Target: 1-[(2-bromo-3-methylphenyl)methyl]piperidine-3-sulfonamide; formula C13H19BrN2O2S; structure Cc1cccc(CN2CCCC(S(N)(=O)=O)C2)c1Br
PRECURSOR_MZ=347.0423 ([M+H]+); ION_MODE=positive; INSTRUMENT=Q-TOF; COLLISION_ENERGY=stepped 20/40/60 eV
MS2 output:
77.039 28
78.048 41
103.055 120
104.063 187
182.981 999
347.043 401
CCS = 167.3
